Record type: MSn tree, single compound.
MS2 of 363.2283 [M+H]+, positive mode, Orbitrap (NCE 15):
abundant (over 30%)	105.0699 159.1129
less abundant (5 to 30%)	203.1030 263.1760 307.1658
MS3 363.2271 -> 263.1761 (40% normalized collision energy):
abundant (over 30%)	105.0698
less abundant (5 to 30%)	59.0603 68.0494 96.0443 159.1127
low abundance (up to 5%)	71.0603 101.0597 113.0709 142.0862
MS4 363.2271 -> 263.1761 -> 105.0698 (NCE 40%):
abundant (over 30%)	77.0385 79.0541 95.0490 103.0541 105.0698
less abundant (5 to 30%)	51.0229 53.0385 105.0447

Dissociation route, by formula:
C20H31N2O4+ -(C5H8O2)-> C15H23N2O2+ -(C7H14N2O2)-> C8H9+
formula: C20H30N2O4
smiles: CCOC(=O)C1CN(C(=O)OC(C)(C)C)CC1NC(C)c1ccccc1
name: (3R,4S)-4-((R)-1-phenyl-ethylamino)-pyrrolidine-1,3-dicarboxylic acid 1-tert-butyl ester 3-ethyl ester
